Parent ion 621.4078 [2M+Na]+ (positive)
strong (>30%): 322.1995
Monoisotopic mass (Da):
299.2097
Top-ranked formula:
C16H29NO4
Which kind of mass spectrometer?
Bruker timsTOF Pro 2
Energy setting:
20 eV
CCS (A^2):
258.5
